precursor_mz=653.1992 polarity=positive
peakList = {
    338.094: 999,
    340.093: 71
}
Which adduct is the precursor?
[2M+Na]+
Monoisotopic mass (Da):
315.1041
Formula:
C16H17N3O2S
Instrument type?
Bruker timsTOF Pro 2
Which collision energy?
20/40/60 eV combined
CCS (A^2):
243.1
